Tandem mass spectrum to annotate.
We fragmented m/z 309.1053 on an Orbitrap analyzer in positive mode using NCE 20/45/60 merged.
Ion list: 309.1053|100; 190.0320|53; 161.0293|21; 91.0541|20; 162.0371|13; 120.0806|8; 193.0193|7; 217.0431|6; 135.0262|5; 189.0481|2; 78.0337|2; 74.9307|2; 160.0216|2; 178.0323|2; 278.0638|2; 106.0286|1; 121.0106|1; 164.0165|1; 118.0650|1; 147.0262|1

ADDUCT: [M+H]+
FORMULA: C18H16N2OS
SMILES: CN(Cc1ccccc1)C(=O)c1ccc(-c2cccs2)nc1
NAME: N-BENZYL-N-METHYL-6-(THIOPHEN-2-YL)PYRIDINE-3-CARBOXAMIDE
